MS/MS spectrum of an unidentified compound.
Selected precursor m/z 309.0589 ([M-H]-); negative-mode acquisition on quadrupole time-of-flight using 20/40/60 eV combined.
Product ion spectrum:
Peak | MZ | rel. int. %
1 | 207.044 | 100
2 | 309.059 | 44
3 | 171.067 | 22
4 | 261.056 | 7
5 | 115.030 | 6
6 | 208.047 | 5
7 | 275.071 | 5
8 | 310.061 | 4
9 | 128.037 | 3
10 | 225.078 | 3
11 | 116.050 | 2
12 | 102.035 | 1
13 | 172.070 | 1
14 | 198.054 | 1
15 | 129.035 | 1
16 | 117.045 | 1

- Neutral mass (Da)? 310.0655
- Best-matching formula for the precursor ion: C13H14ClN4OS-
- What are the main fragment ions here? 261.056 C12H10ClN4O-; 207.044 C9H8ClN4-; 171.067 C9H7N4-
- Fragment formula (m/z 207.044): C9H8ClN4-
- Neutral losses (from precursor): CH4S (methanethiol) to 261.056
- Candidate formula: C13H15ClN4OS
- Double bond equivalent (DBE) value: 8
- Substructures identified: amide, thioether, benzene ring, aryl chloride
- Enter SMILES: CSC(C)C(=O)Nc1ccc(-c2n[nH]c(C)n2)c(Cl)c1
